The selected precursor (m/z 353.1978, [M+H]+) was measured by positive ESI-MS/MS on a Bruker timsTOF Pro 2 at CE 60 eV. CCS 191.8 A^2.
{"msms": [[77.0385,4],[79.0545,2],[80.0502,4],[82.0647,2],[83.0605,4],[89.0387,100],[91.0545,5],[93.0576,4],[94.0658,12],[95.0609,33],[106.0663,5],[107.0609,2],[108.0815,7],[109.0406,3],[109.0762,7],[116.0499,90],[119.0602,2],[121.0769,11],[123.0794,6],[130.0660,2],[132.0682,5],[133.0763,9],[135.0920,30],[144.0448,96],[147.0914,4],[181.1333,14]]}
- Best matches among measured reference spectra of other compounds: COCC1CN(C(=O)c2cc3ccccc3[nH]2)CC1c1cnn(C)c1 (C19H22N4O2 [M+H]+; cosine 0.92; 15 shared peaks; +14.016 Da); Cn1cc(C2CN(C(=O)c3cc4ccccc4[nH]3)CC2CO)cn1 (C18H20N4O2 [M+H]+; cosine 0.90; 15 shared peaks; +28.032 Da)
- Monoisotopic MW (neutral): 352.1899
- Which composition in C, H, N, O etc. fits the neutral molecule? C20H24N4O2
- Annotate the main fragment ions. 181.1333 C10H17N2O+; 144.0448 C9H6NO+; 135.0920 C8H11N2+; 133.0763 C8H9N2+; 121.0769 C7H9N2+; 116.0499 C8H6N+; 95.0609 C5H7N2+; 94.0658 C6H8N+
- Tentative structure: CCOCC1CN(C(=O)c2cc3ccccc3[nH]2)CC1c1cnn(C)c1
